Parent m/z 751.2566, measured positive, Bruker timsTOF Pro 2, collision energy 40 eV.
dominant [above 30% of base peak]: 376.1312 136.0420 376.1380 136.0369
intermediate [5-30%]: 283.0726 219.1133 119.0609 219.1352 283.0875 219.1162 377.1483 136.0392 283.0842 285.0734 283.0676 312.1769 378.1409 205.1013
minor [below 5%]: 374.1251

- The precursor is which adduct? [2M+H]+
- Calc. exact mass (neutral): 375.1253
- State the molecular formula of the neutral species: C18H21N3O4S
- Which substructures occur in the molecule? amide; methoxy; aniline nitrogen; sulfonamide; benzene ring; pyridine; piperidine
- Please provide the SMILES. COc1ncccc1C(=O)N1CCCC(S(=O)(=O)Nc2ccccc2)C1
